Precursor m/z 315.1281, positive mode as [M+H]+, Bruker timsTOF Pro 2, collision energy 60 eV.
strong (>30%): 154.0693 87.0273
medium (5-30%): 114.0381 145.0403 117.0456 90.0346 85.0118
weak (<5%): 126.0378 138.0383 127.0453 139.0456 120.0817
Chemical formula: C16H18N4OS. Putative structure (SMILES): Cc1nc(C(C)(C)NC(=O)c2cccc3cn[nH]c23)sc1C.
